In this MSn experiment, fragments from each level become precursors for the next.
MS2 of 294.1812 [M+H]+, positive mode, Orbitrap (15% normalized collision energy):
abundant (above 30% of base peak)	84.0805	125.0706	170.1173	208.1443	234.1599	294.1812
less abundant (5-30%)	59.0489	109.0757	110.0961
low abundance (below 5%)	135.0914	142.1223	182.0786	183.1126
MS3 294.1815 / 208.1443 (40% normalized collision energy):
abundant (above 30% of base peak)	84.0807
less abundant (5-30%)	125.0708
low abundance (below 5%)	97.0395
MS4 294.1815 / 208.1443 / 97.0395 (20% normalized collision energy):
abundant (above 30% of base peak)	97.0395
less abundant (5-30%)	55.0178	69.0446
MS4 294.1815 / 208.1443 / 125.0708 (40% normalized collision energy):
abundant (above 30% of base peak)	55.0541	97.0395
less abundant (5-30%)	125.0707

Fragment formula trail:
C15H24N3O3+, minus C4H6O2 gives C11H18N3O+, minus C7H13N gives C4H5N2O+
C15H24N3O3+, minus C4H6O2 gives C11H18N3O+, minus C5H9N gives C6H9N2O+
- Which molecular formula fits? C15H23N3O3
- Which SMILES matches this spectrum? COC(C)C(=O)N1CCCCC1c1nnc(C2CCC2)o1
